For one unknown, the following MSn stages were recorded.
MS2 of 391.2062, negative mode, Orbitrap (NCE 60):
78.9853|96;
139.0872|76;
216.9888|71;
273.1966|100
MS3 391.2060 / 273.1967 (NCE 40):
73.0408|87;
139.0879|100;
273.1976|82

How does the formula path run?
C21H31N2O3S-, minus C4H6O2S gives C17H25N2O-
1. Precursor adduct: [M-H]-
2. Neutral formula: C21H32N2O3S
3. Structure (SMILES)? CC(C)(C)c1ccc(C2(NC(=O)CN3CCS(=O)(=O)CC3)CCCC2)cc1
